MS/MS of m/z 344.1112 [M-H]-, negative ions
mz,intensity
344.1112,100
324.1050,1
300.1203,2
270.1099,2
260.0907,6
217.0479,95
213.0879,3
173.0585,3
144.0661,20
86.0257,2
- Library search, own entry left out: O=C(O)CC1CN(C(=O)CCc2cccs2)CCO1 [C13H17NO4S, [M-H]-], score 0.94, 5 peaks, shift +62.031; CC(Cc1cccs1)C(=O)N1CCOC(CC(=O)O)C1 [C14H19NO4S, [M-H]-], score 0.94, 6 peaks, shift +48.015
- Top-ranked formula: C16H18F3NO4
- What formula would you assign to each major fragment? 260.0907 C12H13F3NO2-, 144.0661 C6H10NO3-
- SMILES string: O=C(O)CC1CN(C(=O)CCc2ccc(C(F)(F)F)cc2)CCO1
- Which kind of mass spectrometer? Bruker timsTOF Pro 2
- Energy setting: 20 eV
- Collision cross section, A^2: 186.1
